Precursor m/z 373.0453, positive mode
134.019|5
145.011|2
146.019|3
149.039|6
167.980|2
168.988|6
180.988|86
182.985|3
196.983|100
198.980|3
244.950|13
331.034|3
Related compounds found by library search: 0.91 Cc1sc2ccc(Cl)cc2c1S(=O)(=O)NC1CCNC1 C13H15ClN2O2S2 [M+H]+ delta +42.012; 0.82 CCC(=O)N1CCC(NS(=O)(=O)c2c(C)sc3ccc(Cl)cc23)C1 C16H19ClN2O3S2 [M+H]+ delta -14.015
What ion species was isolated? [M+H]+
Formula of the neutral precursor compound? C15H17ClN2O3S2
Key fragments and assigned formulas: 244.950 C9H6ClO2S2+, 180.988 C9H6ClS+, 168.988 C8H6ClS+
Structural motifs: amide, sulfonamide, benzene ring, pyrrolidine, thiophene, aryl chloride
Suggested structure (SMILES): CC(=O)N1CCC(NS(=O)(=O)c2c(C)sc3ccc(Cl)cc23)C1
Instrument: Bruker timsTOF Pro 2
CE: 40 eV
CCS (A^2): 179.3
